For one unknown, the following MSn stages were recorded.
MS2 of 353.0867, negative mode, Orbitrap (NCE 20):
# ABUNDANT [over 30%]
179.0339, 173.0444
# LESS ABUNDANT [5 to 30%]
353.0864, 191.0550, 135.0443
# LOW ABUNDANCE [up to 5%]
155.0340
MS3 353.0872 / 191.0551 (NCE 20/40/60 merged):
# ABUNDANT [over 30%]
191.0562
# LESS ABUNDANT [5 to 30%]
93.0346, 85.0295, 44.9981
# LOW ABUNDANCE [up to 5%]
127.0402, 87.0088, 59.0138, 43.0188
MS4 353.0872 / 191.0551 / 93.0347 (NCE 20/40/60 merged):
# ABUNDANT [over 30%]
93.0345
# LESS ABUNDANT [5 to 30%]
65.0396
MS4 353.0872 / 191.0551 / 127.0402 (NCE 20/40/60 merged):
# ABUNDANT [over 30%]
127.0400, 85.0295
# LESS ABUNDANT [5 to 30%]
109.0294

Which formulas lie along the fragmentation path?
C16H17O9-, minus C9H6O3 gives C7H11O6-, minus CH6O5 gives C6H5O-
C16H17O9-, minus C9H6O3 gives C7H11O6-, minus CH4O3 gives C6H7O3-
How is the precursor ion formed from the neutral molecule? [M-H]-. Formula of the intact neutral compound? C16H18O9. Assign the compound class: Alcohols and polyols. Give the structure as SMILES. C1(O)CC(O)(C(=O)O)CC(O)C1OC(=O)C=Cc1ccc(O)c(O)c1. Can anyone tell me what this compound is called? Cryptochlorogenic acid. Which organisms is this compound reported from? Prunus domestica, Morus alba, Cynara cardunculus and 23 more.
